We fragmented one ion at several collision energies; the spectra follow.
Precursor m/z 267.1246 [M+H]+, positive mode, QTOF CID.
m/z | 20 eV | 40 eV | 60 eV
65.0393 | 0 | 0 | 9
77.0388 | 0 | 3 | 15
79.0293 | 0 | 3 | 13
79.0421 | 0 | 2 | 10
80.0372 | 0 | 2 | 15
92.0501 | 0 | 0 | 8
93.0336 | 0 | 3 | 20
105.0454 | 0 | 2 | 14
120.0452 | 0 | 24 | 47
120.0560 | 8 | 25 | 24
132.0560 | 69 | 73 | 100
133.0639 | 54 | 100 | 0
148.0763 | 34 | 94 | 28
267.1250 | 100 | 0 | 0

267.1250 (C15H15N4O+) dominates at low energy and 132.0560 (C7H6N3+) at high energy.
- Chemical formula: C15H14N4O
- What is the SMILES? c1ccc2c(c1)OCCN2Cc1cnc2cnccn12
